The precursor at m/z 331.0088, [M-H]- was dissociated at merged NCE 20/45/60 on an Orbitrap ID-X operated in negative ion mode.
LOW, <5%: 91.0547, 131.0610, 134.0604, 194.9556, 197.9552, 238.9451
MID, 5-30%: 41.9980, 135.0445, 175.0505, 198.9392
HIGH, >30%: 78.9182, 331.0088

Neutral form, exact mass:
332.0160
Ion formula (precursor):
C15H12BrN2O2-
Can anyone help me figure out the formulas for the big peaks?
197.9552 C7H5BrNO-, 175.0505 C9H7N2O2-, 134.0604 C8H8NO-, 78.9182 Br-, 41.9980 CNO-
What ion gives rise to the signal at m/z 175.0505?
C9H7N2O2-
The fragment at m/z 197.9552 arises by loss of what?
C8H7NO
Peaks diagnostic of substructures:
78.9182 = bromide, 41.9980 = cyanate
Proposed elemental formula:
C15H13BrN2O2
Functional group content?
amide; benzene ring; aryl bromide
Molecular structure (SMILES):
Cc1cccc(C(=O)NNC(=O)c2cccc(Br)c2)c1
